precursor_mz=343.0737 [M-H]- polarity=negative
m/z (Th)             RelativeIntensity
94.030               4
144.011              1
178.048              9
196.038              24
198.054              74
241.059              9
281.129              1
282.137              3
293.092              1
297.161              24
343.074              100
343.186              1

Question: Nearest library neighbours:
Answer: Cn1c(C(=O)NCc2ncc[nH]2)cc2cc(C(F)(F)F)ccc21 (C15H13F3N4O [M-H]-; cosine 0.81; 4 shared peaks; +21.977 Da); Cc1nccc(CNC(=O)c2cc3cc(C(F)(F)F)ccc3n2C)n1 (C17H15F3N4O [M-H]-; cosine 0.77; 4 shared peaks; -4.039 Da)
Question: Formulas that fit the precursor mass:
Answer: C7H17ClF4N6OS (+0.2 ppm), C15H15F3N2O2S (+1.0 ppm), C9H18ClFN6O3S (-6.9 ppm), C15H12F4N2O3 (+7.5 ppm), C10H16N8O2S2 (-8.1 ppm); 110 CHNOPSFCl formulas within 10 ppm
Question: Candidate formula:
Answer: C15H15F3N2O2S
Question: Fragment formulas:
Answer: 241.059 C11H8F3N2O-; 198.054 C10H7F3N-; 196.038 C10H5F3N-; 178.048 C10H6F2N-
Question: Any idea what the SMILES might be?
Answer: n1(C)c(C(=O)NC2CCS(=O)C2)cc2cc(C(F)(F)F)ccc21
Question: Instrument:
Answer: Bruker timsTOF Pro 2
Question: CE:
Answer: 20/40/60 eV combined
Question: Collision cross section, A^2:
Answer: 178.9
